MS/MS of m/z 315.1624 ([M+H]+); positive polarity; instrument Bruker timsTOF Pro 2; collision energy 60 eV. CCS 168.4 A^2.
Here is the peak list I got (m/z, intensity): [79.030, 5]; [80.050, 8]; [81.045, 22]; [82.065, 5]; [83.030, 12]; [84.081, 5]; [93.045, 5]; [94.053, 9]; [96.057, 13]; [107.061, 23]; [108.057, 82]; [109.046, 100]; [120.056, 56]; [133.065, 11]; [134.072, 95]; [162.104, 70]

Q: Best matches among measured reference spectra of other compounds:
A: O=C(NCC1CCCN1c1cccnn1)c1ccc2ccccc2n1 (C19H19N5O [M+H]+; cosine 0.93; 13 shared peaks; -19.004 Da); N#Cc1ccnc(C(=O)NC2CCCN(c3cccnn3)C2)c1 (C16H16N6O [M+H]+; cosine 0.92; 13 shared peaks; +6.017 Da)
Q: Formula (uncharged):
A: C17H19FN4O
Q: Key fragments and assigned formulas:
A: 109.046 C7H6F+, 84.081 C5H10N+, 82.065 C5H8N+, 81.045 C4H5N2+
Q: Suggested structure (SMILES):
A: O=C(Cc1cccc(F)c1)NC1CCCN(c2cccnn2)C1
